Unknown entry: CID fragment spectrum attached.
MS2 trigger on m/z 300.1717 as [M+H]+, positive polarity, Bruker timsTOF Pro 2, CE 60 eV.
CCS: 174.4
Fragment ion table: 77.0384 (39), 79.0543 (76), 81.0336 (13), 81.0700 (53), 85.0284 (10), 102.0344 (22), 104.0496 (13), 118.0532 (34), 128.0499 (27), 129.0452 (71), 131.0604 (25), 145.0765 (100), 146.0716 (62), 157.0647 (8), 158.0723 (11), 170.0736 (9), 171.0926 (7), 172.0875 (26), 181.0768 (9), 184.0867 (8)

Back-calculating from [M+H]+, 300.1717 - 1.0073 yields a neutral mass of 299.1644 Da.
A 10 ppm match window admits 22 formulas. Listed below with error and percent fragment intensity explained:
C10H21N9S +1.2 ppm, 70%
C17H21N3O2 +3.5 ppm, 100%
C12H19F2N7 -8.6 ppm, 69%
C10H18FN9O +8.7 ppm, 78%
Top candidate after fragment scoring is C17H21N3O2 at +3.5 ppm with RDBE 9.
Explaining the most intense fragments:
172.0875 C10H10N3+, loss of C7H12O2
146.0716 C8H8N3+, loss of C9H14O2
131.0604 C8H7N2+, loss of C9H15NO2
129.0452 C8H5N2+, loss of C9H17NO2
104.0496 C7H6N+, loss of C10H16N2O2
81.0700 C6H9+, loss of C11H13N3O2
81.0336 C5H5O+, loss of C12H17N3O
79.0543 C6H7+, loss of C11H15N3O2
77.0384 C6H5+, loss of C11H17N3O2; phenyl
Candidate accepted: CCOC1CC(Nc2ncnc3ccccc23)C12CCCO2, C17H21N3O2.
